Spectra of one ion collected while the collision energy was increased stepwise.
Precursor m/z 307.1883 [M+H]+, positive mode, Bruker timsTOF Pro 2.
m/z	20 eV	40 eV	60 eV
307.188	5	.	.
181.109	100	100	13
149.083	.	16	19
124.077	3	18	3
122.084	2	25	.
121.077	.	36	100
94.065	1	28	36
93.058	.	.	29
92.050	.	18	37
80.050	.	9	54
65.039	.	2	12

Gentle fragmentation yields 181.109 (C8H13N4O+) as the main ion, while stronger fragmentation makes 121.077 (C7H9N2+) the main ion.
1. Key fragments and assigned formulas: 181.109 C8H13N4O+, 149.083 C7H9N4+, 124.077 C7H10NO+, 122.084 C7H10N2+, 121.077 C7H9N2+, 94.065 C6H8N+, 93.058 C6H7N+, 92.050 C6H6N+
2. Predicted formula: C14H22N6O2
3. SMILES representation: COC1CN(Cc2nc(CC(C)C)no2)CC1c1c[nH]nn1
